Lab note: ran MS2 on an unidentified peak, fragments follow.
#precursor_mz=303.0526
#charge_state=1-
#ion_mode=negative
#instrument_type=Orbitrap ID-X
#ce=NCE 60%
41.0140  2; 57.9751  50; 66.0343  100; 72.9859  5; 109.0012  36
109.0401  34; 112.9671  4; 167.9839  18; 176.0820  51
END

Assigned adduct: [M-H]-. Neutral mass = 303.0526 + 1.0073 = 304.0599 Da.
Note: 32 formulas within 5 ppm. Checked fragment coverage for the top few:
C7H18FN4O2PS2 +2.0 ppm, 94%
C11H11F3N4OS -2.3 ppm, 100%
C7H17ClN4O5S -3.1 ppm, 88%
best_formula=C11H11F3N4OS ppm_error=-2.3 rdbe=7
Top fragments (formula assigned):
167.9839 C3HF3N3S-, loss of C8H9NO
66.0343 C4H4N-, loss of C7H6F3N3OS
For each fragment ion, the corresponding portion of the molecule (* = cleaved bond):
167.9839 *Nc1nnc(C(F)(F)F)s1
66.0343 *n1cccc1
Correct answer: O=C(CCCn1cccc1)Nc1nnc(C(F)(F)F)s1 with formula C11H11F3N4OS
